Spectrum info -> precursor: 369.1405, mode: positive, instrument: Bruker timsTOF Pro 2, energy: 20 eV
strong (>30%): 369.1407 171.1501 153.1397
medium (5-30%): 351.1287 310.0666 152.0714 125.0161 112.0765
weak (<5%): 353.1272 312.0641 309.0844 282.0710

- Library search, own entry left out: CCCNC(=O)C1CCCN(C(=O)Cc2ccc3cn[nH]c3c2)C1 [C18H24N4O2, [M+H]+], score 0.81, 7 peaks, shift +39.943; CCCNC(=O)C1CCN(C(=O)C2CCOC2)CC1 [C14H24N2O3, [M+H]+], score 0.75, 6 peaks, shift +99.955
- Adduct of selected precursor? [M+H]+
- Possible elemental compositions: C18H25ClN2O2S (+1.9 ppm), C13H20ClF3N6O (-1.9 ppm), C13H17FN8O4 (-6.7 ppm); 100 CHNOPSFCl formulas within 10 ppm
- Deduce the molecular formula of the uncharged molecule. C18H25ClN2O2S
- Note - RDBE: 7
- Enter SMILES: C1(C(=O)NCCC)CCCN(C(=O)CSCc2cccc(Cl)c2)C1
